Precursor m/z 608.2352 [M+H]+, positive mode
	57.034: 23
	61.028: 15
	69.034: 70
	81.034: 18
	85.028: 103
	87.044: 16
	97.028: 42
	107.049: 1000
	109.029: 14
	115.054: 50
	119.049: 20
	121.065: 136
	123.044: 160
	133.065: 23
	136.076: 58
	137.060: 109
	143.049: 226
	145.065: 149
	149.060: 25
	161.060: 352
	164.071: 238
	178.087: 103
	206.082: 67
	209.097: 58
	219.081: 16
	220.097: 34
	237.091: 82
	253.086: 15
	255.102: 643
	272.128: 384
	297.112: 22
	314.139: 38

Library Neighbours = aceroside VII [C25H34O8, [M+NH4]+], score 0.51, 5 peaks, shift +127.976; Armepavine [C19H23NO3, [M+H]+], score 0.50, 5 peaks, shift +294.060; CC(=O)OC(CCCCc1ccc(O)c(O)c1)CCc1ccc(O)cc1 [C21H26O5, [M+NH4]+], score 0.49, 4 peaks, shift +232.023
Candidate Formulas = C25H42ClF3NO8P (-1.6 ppm), C29H37NO13 (+2.4 ppm), C29H44Cl2FNO5S (-3.6 ppm); 316 CHNOPSFCl formulas within 5 ppm
Formula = C29H37NO13
Precursor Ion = C29H38NO13+
Smiles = O=C(C)N1CCc2ccc(O)c(OC3OC(COC4OCC(O)(CO)C4O)C(O)C(O)C3O)c2C1Cc1ccc(O)cc1
Instrument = Orbitrap ID-X
Collision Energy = NCE 60%
